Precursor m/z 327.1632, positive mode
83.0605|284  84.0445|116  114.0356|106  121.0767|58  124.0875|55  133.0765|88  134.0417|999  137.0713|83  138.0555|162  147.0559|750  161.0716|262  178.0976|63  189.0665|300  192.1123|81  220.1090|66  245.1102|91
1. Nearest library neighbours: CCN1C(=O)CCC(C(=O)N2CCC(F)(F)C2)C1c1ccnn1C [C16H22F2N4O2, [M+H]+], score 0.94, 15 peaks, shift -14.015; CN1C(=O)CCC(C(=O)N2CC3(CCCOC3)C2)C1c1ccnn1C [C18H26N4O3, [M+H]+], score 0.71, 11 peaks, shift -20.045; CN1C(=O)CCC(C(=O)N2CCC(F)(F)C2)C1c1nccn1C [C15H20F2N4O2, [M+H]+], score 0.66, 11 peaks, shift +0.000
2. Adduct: [M+H]+
3. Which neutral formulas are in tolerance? C15H20F2N4O2 (+1.5 ppm), C15H28F2OS2 (+2.9 ppm), C13H25F2N2O3P (-3.6 ppm), C10H21ClF2N8 (+4.1 ppm), C10H23FN6O3S (+7.0 ppm); 40 CHNOPSFCl formulas within 10 ppm
4. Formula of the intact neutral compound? C15H20F2N4O2
5. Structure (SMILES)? CN1C(=O)CCC(C(=O)N2CCC(F)(F)C2)C1c1ccnn1C
6. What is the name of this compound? (5S,6S)-5-(3,3-difluoropyrrolidine-1-carbonyl)-1-methyl-6-(1-methyl-1H-pyrazol-5-yl)piperidin-2-one
7. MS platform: Bruker timsTOF Pro 2
8. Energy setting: 40 eV
9. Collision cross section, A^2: 174.9
